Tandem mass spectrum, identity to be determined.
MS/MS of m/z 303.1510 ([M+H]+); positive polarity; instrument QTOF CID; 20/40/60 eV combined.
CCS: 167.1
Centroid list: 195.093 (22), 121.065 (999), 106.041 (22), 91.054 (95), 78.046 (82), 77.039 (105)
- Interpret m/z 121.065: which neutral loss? C9H11FN2O
- MolecularFormula: C17H19FN2O2
- Proposed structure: COc1ccc(CN(C)C(=O)NCc2ccccc2F)cc1
